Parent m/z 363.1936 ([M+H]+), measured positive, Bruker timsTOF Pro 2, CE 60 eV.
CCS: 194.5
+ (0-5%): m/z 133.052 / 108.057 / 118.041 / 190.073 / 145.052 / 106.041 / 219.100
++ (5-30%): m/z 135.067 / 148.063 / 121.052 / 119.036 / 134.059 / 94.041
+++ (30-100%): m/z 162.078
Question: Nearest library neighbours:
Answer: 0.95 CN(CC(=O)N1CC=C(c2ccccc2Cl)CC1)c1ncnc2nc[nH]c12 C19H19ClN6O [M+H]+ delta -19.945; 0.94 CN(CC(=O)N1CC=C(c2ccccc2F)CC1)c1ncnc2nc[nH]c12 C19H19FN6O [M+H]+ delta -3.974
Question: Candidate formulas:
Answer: C20H22N6O (+2.2 ppm), C24H26O3 (-5.2 ppm), C16H30ClF3O3 (+7.6 ppm); 54 CHNOPSFCl formulas within 10 ppm
Question: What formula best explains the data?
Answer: C20H22N6O
Question: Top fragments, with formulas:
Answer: 162.078 C7H8N5+; 148.063 C6H6N5+; 134.059 C8H8NO+; 133.052 C6H5N4+; 121.052 C5H5N4+; 119.036 C5H3N4+
Question: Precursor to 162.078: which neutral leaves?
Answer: C13H15NO
Question: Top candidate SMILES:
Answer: Cc1ccccc1C1=CCN(C(=O)CN(C)c2ncnc3nc[nH]c23)CC1
